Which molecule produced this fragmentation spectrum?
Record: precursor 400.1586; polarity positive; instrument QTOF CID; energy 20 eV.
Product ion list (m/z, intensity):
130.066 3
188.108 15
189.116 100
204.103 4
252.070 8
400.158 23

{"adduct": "[M+H]+", "formula": "C22H25NO4S", "smiles": "CC1(C)Cc2cccc(S(=O)(=O)N3CC4(CCOCC4)c4ccccc43)c2O1"}
